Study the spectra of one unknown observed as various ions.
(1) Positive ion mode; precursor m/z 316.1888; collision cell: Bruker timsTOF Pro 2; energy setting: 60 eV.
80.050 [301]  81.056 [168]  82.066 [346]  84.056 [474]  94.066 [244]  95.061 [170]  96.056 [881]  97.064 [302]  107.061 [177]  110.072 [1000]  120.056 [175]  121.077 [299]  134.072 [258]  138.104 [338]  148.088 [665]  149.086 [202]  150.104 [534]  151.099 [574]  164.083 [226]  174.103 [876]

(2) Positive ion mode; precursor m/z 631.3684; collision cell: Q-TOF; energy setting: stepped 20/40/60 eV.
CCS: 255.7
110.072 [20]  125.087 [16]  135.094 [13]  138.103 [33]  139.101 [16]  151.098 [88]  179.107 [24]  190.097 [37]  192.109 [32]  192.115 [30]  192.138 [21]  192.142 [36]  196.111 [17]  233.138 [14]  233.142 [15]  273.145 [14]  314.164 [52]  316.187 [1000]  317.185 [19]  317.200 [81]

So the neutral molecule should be 315.1815 from 316.1888 as [M+H]+; 315.1806 from 631.3684 as [2M+H]+.
1. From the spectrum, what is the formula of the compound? C15H21N7O
2. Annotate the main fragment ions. from the [2M+H]+ precursor, 316.187 C15H22N7O+, 190.097 C10H12N3O+, 151.098 C7H11N4+, 138.103 C7H12N3+
3. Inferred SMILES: Cc1nnc2n1CC(C(=O)Nc1cc(C3CC3)n(C)n1)N(C)C2
